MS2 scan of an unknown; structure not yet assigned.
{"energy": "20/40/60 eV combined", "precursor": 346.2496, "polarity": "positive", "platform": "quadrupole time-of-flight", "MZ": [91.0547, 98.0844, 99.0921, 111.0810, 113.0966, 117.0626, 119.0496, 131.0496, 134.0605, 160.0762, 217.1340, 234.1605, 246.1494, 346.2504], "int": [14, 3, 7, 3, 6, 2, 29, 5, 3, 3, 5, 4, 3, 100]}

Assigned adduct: [M+H]+. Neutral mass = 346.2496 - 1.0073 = 345.2423 Da.
10 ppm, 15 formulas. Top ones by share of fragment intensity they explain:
C20H31N3O2 +2.0 ppm, 98%
C13H28FN9O +6.5 ppm, 37%
C18H30F3N3 +9.1 ppm, 32%
The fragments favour C20H31N3O2 (+2.0 ppm; RDBE 7).
Working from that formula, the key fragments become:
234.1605 C13H20N3O+, loss of C7H12O
217.1340 C13H17N2O+, loss of C7H15NO
131.0496 C9H7O+, loss of C11H25N3O
119.0496 C8H7O+, loss of C12H25N3O
113.0966 C7H13O+, loss of C13H19N3O
99.0921 C5H11N2+, loss of C15H21NO2
91.0547 C7H7+, loss of C13H25N3O2; benzyl/tropylium
Matched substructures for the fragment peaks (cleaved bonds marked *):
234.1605 *NC(=O)c1cccc(CN2CCN(C)CC2)c1
217.1340 *C(=O)c1cccc(CN2CCN(C)CC2)c1
119.0496 *Cc1cccc(C(*)=O)c1
113.0966 *C1CCCOC1(C)C
Our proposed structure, CN1CCN(Cc2cccc(C(=O)NC3CCCOC3(C)C)c2)CC1, matches the formula C20H31N3O2.
